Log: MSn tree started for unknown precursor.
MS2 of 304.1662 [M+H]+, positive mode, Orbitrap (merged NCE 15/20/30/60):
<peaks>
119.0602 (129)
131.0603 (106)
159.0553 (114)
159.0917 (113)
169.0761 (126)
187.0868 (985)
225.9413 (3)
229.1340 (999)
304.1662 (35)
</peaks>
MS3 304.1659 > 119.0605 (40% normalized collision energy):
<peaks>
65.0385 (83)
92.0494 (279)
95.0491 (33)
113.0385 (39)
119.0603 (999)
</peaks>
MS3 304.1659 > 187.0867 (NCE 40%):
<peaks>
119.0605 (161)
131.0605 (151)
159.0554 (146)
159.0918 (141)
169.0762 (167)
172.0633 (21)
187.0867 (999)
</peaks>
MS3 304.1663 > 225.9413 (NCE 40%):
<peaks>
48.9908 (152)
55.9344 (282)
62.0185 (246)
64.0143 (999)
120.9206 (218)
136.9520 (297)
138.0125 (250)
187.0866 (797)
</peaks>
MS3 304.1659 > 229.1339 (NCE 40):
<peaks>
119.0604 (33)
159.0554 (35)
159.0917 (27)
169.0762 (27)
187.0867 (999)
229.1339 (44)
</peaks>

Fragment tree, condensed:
C16H22N3O3+ -(C9H15NO3)-> C7H7N2+
C16H22N3O3+ -(C5H11NO2)-> C11H11N2O+
C16H22N3O3+ -(C2H5NO2)-> C14H17N2O+
formula: C16H21N3O3
smiles: CCCn1c(=O)c(CCCOC(=O)NC)nc2ccccc21
name: Bamaquimast
